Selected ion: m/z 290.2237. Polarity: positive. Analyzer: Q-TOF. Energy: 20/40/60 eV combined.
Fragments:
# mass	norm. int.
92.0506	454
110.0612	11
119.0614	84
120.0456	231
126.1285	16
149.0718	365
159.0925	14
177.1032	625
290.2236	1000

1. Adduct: [M+H]+
2. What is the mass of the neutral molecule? 289.2154
3. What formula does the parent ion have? C17H28N3O+
4. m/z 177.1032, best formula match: C10H13N2O+
5. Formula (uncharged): C17H27N3O
6. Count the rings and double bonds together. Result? 6
7. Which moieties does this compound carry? amide; tertiary amine; pyridine; piperidine
8. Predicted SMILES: Cc1cccc(C(=O)NCCCN2CC(C)CC(C)C2)n1
